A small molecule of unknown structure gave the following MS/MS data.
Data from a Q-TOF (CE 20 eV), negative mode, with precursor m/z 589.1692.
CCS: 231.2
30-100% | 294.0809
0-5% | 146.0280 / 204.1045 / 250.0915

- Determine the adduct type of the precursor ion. [2M-H]-
- Assigned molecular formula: C14H17NO4S
- Elucidated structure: COc1cccc(CC(=O)NC2(C(=O)O)CCSC2)c1
- Compound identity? 3-[2-(3-methoxyphenyl)acetamido]thiolane-3-carboxylic acid
